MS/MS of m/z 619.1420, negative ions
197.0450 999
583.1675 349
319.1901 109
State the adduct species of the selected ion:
[M+Cl]-
Which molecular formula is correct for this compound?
C26H32O15
Label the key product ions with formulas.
583.1675 C26H31O15-; 197.0450 C9H9O5-
Equivalents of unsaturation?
11
Ontology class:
Tannins / Hydrolyzable tannins
Annotated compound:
Seguinoside F
Resolved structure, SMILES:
COc1cc(C(=O)OCC2(O)COC(OC3C(Oc4ccc(O)cc4)OC(CO)C(O)C3O)C2O)cc(OC)c1O
Instrument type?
Orbitrap ID-X
Collision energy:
NCE 15%
